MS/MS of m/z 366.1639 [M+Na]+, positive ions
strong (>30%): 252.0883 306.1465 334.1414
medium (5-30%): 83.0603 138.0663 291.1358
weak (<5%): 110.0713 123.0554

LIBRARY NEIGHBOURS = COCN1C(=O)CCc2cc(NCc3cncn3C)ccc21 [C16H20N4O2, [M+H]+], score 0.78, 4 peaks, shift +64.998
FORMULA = C16H21N7O2
PRECURSOR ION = C16H21N7NaO2+
FRAGMENTS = 252.0883 C13H10N5O+, 138.0663 C6H8N3O+, 123.0554 C6H7N2O+, 83.0603 C4H7N2+
INSTRUMENT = Orbitrap ID-X
COLLISION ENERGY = 15% (normalized)
